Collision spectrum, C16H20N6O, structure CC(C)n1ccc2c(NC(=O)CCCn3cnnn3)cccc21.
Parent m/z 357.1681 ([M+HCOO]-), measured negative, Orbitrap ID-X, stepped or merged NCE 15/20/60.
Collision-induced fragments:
small peaks | 41.0140
mid-size peaks | 44.9977	130.0530 [C8H6N2-]	173.1076 [C11H13N2-]	283.1555
big peaks | 69.0201 [CHN4-]	109.0401	311.1617 [C16H19N6O-]
